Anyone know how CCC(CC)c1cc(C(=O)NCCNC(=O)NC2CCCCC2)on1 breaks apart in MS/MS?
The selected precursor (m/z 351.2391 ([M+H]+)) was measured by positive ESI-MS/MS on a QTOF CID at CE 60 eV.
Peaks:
{"data": {"68.013": 434, "70.029": 96, "72.045": 999, "83.086": 189, "84.045": 59, "93.045": 46, "93.071": 47, "94.030": 72, "95.024": 46, "108.045": 37, "109.052": 49, "111.056": 98, "113.035": 43, "138.092": 162, "139.051": 586, "165.067": 43}}
CCS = 202.1
